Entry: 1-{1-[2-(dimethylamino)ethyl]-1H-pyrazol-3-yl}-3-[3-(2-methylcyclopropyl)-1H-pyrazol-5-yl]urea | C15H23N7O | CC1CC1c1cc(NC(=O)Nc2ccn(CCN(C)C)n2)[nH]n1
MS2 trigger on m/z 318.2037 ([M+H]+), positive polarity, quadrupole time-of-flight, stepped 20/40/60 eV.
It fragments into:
72.082; 29 C4H10N+ / 96.057; 6 C4H6N3+ / 122.036; 2 C5H4N3O+ / 138.104; 24 C7H12N3+
155.130; 16 C7H15N4+ / 181.109; 33 C8H13N4O+ / 318.204; 100 C15H24N7O+
CCS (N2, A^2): 182.9
